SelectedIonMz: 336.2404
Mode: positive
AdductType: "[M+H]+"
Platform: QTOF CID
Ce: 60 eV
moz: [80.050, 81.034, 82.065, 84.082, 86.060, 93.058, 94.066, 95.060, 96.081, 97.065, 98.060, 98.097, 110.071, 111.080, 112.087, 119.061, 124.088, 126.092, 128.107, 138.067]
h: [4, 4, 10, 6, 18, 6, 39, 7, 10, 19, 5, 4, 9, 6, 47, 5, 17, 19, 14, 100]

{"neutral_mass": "335.2321", "formula": "C17H29N5O2", "smiles": "COC1CC(CN2CCCC2)N(CC(=O)Nc2cc(C)nn2C)C1"}
